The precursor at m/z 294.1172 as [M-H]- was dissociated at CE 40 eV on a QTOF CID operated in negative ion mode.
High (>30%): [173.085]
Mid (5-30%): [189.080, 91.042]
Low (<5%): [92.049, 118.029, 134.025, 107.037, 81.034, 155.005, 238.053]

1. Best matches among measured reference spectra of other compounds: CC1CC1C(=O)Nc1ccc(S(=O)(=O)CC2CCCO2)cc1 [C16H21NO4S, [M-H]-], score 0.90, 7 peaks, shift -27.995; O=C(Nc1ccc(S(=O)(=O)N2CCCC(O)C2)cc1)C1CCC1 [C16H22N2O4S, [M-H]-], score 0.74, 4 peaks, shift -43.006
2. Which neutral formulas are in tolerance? C15H21NO3S (+0.9 ppm), C10H22ClN5OS (+3.8 ppm), C11H21NO8 (-7.6 ppm); 23 CHNOPSFCl formulas within 10 ppm
3. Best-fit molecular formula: C15H21NO3S
4. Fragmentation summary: 173.085 C11H11NO-; 92.049 C6H6N-
5. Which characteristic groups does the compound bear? amide; sulfone; benzene ring
6. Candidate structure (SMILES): CC1CC1C(=O)Nc1ccc(S(=O)(=O)C(C)(C)C)cc1
